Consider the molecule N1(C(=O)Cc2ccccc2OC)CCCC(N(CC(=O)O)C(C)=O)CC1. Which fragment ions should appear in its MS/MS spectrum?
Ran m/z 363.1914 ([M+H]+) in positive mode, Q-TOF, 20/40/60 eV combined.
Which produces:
363.1921|1.00 (C19H27N2O5+); 98.0974|0.59 (C6H12N+); 215.1399|0.47 (C10H19N2O3+); 321.1818|0.42 (C17H25N2O4+); 121.0658|0.35 (C8H9O+); 91.0553|0.33 (C7H7+); 246.1493|0.15 (C15H20NO2+); 286.1115|0.09; 93.0708|0.04 (C7H9+); 199.0428|0.02
Collision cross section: 184.6
